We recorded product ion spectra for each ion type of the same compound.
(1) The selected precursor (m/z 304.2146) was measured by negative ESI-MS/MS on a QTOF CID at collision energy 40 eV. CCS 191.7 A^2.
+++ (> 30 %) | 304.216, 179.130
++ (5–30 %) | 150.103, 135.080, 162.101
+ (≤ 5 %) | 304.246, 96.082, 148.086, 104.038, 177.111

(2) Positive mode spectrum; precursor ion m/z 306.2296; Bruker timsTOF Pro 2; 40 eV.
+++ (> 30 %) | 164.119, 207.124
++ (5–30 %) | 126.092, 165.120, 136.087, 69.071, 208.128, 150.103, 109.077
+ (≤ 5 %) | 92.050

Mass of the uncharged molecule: 305.2219 from 304.2146 as [M-H]-; 305.2223 from 306.2296 as [M+H]+.
1. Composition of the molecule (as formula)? C16H27N5O
2. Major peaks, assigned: from the [M-H]- precursor, 179.130 C9H15N4-; 162.101 C9H12N3-; 150.103 C8H12N3-
3. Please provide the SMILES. CCc1nc(C2CCN(C(=O)N(C)C3CCCC3)CC2)n[nH]1
4. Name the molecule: N-cyclopentyl-4-(5-ethyl-1H-1,2,4-triazol-3-yl)-N-methylpiperidine-1-carboxamide
